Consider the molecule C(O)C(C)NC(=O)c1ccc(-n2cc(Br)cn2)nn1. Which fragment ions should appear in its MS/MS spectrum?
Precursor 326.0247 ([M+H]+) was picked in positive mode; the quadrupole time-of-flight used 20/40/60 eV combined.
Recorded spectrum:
|MZ|height|assignment|
|-----|-----|-----|
|77.015|10|C4HN2+|
|104.026|11|C5H2N3+|
|116.037|23||
|144.044|10||
|171.950|65||
|249.973|100|C8H5BrN5+|
|250.955|57||
|291.006|18||
|308.017|76|C11H11BrN5O+|
|326.028|16|C11H13BrN5O2+|
CCS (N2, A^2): 168.8
